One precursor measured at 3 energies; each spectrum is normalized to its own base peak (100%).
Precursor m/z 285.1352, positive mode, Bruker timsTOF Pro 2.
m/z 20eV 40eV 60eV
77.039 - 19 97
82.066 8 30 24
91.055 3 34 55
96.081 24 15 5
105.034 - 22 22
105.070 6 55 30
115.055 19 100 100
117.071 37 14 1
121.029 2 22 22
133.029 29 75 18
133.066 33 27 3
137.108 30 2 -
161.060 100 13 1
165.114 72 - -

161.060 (C10H9O2+) is most intense at low collision energy but is overtaken by 115.055 (C9H7+) at high collision energy.
Question: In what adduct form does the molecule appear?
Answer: [M+H]+
Question: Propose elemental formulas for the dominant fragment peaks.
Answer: 161.060 C10H9O2+, 133.066 C9H9O+, 133.029 C8H5O2+, 121.029 C7H5O2+, 117.071 C9H9+, 115.055 C9H7+, 105.070 C8H9+, 105.034 C7H5O+
Question: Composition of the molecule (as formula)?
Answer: C15H16N4O2
Question: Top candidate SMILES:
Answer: O=C(c1ccccc1OC1CC1)N1CC(n2ccnn2)C1
Question: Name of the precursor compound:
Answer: 1-[1-(2-cyclopropoxybenzoyl)azetidin-3-yl]-1H-1,2,3-triazole
